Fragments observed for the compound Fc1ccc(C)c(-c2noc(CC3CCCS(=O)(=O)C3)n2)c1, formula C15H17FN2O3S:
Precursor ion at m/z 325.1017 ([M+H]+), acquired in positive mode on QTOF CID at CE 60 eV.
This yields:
# HIGH
79.0547	81.0703 [C6H9+]
# MID
77.0393	83.0856 [C6H11+]	97.0111	124.0563	134.0405	147.0478 [C6H11O2S+]
CCS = 169.8
